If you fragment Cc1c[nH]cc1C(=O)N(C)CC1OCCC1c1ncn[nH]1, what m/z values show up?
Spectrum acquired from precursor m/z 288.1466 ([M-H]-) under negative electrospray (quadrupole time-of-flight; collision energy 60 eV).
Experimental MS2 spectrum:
m/z=94.041, I=100 C4H4N3-
m/z=107.048, I=80
m/z=108.056, I=77 C5H6N3-
m/z=120.057, I=61 C6H6N3-
m/z=121.052, I=73
m/z=122.034, I=70 C5H4N3O-
m/z=135.067, I=8 C6H7N4-
m/z=163.101, I=12 C8H11N4-
m/z=179.096, I=16 C8H11N4O-
m/z=181.113, I=31
CCS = 175.5
